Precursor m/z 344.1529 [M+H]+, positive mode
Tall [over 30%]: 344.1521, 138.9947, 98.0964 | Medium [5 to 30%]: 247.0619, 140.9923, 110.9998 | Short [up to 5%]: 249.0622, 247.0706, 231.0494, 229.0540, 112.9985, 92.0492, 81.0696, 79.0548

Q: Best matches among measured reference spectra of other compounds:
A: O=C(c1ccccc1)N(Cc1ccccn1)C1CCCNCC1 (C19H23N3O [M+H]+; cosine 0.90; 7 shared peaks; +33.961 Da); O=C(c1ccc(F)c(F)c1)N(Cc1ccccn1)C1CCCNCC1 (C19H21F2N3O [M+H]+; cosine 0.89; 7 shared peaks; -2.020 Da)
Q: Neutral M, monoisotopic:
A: 343.1451
Q: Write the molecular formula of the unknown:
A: C19H22ClN3O
Q: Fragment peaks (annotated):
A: 138.9947 C7H4ClO+, 110.9998 C6H4Cl+, 98.0964 C6H12N+
Q: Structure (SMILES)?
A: O=C(c1ccccc1Cl)N(Cc1ccccn1)C1CCCNCC1
Q: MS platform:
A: Bruker timsTOF Pro 2
Q: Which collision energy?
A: stepped 20/40/60 eV
Q: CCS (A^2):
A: 176.8
